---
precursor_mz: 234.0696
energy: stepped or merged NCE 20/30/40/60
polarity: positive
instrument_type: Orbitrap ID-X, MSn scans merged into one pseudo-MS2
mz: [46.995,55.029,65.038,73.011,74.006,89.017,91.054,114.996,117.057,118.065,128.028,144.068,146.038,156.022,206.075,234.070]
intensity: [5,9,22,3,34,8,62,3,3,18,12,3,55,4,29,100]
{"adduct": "[M+H]+", "neutral_mass": "233.0623", "candidate_formulas": "C5H10F3N3O4 (-0.1 ppm), C11H11N3OS (+0.2 ppm), C9H13FNO3P (+2.6 ppm), C7H14ClF2NO3 (-3.0 ppm), C8H12FN3O2S (-4.7 ppm); 8 CHNOPSFCl formulas within 5 ppm", "formula": "C11H11N3OS", "fragments": "206.075 C10H12N3S+; 156.022 C5H6N3OS+; 128.028 C4H6N3S+; 91.054 C7H7+; 46.995 CH3S+", "neutral_losses": "CO (carbon monoxide) to 206.075, C6H6 (benzene) to 156.022", "smiles": "CSc1nc(=O)c(Cc2ccccc2)n[nH]1", "name": "6-Benzyl-3-(methylsulfanyl)-1,2,4-triazin-5(2H)-one"}
